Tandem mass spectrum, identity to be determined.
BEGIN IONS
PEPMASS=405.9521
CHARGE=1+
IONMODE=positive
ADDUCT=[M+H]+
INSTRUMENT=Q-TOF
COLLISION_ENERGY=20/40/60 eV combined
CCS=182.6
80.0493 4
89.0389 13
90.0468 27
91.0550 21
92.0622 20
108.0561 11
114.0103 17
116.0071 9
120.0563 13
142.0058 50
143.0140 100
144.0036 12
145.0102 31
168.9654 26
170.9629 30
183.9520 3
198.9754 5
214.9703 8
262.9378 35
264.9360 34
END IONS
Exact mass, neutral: 404.9437. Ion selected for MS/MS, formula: C14H14BrClNO4S+. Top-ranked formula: C14H13BrClNO4S. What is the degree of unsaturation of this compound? 8. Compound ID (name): 5-bromo-N-(5-chloro-2-hydroxyphenyl)-2-methoxy-4-methylbenzene-1-sulfonamide. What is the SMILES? COc1cc(C)c(Br)cc1S(=O)(=O)Nc1cc(Cl)ccc1O.
